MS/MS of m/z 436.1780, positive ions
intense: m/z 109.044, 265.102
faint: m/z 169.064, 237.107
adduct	[M+H]+
candidate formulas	C23H22FN5O3 (+0.1 ppm), C15H24ClF2N9O2 (-0.5 ppm), C12H24F3N7O7 (+4.1 ppm); 83 CHNOPSFCl formulas within 5 ppm
formula	C23H22FN5O3
fragments	265.102 C18H14FO+, 109.044 C7H6F+
diagnostic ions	109.044 = fluorobenzyl
smiles	Nc1nonc1C(=O)NCCNCc1c(OCc2ccccc2F)ccc2ccccc12
instrument	Orbitrap ID-X
collision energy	NCE 20%
